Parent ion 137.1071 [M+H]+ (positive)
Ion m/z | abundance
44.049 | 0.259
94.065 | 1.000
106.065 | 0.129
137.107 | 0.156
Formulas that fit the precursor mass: C8H12N2 (-1.7 ppm). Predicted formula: C8H12N2. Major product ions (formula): 106.065 C7H8N+; 94.065 C6H8N+; 44.049 C2H6N+. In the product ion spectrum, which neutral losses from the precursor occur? CH5N (methylamine) to 106.065. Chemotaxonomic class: Organonitrogen compounds / Amines. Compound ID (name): betahistine. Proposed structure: c1ccnc(CCNC)c1. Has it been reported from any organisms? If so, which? Caenorhabditis elegans. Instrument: Orbitrap ID-X. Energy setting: NCE 20.
